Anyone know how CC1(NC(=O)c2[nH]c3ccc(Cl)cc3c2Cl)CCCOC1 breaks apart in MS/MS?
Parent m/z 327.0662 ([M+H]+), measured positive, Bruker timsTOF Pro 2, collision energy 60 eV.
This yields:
151.018 15
156.961 100
183.972 92 C8H4Cl2N+
211.966 42 C9H4Cl2NO+
